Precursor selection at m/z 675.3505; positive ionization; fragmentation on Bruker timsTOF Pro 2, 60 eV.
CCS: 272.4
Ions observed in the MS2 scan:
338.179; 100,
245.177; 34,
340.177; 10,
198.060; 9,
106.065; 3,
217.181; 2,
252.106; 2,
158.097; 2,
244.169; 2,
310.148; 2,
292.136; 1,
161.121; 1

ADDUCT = [2M+H]+
FORMULA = C18H27NO3S
FRAGMENTS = 338.179 C18H28NO3S+, 198.060 C9H12NO2S+
RDBE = 6
SMILES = CCS(=O)(=O)c1ccc(N2CCC(C3CCOCC3)CC2)cc1
